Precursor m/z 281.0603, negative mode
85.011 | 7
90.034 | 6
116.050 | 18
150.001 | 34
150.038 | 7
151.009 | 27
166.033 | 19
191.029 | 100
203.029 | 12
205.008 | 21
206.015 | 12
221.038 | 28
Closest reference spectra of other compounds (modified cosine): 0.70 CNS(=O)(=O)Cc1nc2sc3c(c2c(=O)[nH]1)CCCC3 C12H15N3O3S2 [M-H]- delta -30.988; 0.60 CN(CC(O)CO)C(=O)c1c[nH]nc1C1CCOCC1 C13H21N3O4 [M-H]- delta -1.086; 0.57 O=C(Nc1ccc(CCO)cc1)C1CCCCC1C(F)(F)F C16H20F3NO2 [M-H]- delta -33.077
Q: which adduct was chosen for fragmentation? [M-H]-
Molecular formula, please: C12H14N2O4S
What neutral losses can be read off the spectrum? C2H4O2 (acetic acid) to 221.038
What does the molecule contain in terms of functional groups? carboxylic acid, thiophene, pyrimidine
Elucidated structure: CCc1c(C)sc2[nH]c(COCC(=O)O)nc(=O)c12
Give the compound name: 2-({5-ethyl-6-methyl-4-oxo-1H,4H-thieno[2,3-d]pyrimidin-2-yl}methoxy)acetic acid
Instrument: Bruker timsTOF Pro 2
Energy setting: 60 eV
Collision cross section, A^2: 164.3
